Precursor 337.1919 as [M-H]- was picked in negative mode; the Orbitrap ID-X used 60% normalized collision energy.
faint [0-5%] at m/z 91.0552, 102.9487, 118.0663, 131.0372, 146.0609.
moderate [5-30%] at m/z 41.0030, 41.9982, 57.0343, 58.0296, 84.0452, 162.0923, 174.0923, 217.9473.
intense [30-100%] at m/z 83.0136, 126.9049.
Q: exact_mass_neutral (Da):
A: 338.1994
Q: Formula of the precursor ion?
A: C21H25N2O2-
Q: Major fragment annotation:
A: 174.0923 C11H12NO-, 162.0923 C10H12NO-, 146.0609 C9H8NO-, 84.0452 C4H6NO-, 58.0296 C2H4NO-, 57.0343 C3H5O-, 41.9982 CNO-, 41.0030 C2HO-
Q: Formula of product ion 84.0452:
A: C4H6NO-
Q: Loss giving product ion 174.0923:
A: C10H13NO
Q: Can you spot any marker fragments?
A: 41.9982 = cyanate
Q: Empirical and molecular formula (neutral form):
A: C21H26N2O2
Q: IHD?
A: 10
Q: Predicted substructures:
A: amide; benzene ring
Q: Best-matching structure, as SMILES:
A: c1(C(C)NC(=O)CCCC(=O)NC(C)c2ccccc2)ccccc1
